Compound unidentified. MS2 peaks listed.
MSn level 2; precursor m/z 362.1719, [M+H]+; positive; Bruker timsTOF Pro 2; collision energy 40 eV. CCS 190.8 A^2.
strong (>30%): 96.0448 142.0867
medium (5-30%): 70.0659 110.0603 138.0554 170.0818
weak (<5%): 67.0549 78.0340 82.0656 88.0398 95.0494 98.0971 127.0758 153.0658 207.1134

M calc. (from [M+H]+): 362.1719 - 1.0073 = 361.1646 Da
Mass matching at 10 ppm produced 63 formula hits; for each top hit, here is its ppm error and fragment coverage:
C11H23N9O3S +0.5 ppm, 100%
C15H24FN3O6 -0.8 ppm, 100%
C18H23N3O5 +2.4 ppm, 100%
C16H20FN7O2 -4.5 ppm, 100%
C13H24ClN7O3 +4.7 ppm, 100%
Rather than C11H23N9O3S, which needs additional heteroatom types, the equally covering C18H23N3O5 is selected (+2.4 ppm, RDBE 9).
Interpretation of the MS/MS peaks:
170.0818 C8H12NO3+, loss of C10H12N2O2
142.0867 C7H12NO2+, loss of C11H12N2O3
138.0554 C7H8NO2+, loss of C11H16N2O3
110.0603 C6H8NO+, loss of C12H16N2O4
96.0448 C5H6NO+, loss of C13H18N2O4
Cleaved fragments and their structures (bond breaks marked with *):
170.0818 *C(=O)N1CCC(C(=O)OC)CC1
142.0867 *N1CCC(C(=O)OC)CC1
96.0448 *Oc1ccncc1
Matched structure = methyl 1-{2-oxo-2-[(3R)-3-(pyridin-4-yloxy)pyrrolidin-1-yl]acetyl}piperidine-4-carboxylate, C18H23N3O5, COC(=O)C1CCN(C(=O)C(=O)N2CCC(Oc3ccncc3)C2)CC1
